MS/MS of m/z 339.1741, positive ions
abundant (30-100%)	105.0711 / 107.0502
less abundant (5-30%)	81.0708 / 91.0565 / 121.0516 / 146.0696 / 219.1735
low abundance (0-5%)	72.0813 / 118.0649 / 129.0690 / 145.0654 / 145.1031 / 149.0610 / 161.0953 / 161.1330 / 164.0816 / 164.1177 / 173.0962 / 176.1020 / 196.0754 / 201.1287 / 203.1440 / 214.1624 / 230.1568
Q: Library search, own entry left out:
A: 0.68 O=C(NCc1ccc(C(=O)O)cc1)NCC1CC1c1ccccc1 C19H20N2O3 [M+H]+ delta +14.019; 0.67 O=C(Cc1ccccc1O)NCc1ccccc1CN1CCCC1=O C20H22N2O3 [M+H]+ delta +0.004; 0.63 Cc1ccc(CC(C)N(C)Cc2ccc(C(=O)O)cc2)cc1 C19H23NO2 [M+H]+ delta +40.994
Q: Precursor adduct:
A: [M+H]+
Q: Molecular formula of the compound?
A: C17H26N2O3S
Q: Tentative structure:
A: COc1ccccc1C1(CNS(=O)(=O)N(C)C(C)C2CC2)CC1
Q: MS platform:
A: Bruker timsTOF Pro 2
Q: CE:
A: 40 eV
Q: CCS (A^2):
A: 252.9
